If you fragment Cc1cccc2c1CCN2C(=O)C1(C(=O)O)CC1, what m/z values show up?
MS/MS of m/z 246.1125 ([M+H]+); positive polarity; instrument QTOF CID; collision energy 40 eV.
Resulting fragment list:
85.0288: 0.054 "C4H5O2+", 91.0542: 0.059 "C7H7+", 95.0132: 0.515 "C5H3O2+", 105.0706: 0.097 "C8H9+", 113.0235: 0.452 "C5H5O3+", 115.0547: 0.098 "C9H7+", 117.0579: 0.117 "C8H7N+", 118.0656: 0.056 "C8H8N+", 119.0731: 0.265 "C8H9N+", 132.0812: 0.369 "C9H10N+", 134.0969: 1.000 "C9H12N+", 142.0659: 0.511 "C10H8N+", 157.0894: 0.046 "C11H11N+", 160.0760: 0.477 "C10H10NO+", 167.0738: 0.137 "C12H9N+", 186.0914: 0.061 "C12H12NO+", 200.1075: 0.040 "C13H14NO+", 210.0920: 0.043 "C14H12NO+", 212.0708: 0.118 "C13H10NO2+", 228.1032: 0.096 "C14H14NO2+"
Collision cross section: 153.1
